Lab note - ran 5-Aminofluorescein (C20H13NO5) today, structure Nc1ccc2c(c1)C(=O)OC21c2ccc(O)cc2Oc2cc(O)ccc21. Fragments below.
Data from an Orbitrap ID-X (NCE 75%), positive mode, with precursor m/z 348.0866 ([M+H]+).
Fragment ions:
{"mz": [302.082,246.091,304.097,202.078,274.087,287.071,92.049,286.087,231.080,258.067,230.096,65.038,248.107,218.096,217.089,273.079,233.084,259.075,203.085,237.055],
 "RelativeIntensity": [100,54,54,48,44,40,40,39,37,30,29,28,26,25,24,23,21,21,21,20],
 "label": ["C19H12NO3+","","C19H14NO3+","","C18H12NO2+","C19H11O3+","C6H6N+","C19H12NO2+","","C18H10O2+","","C5H5+","","","","C18H11NO2+","","C18H11O2+","",""]}
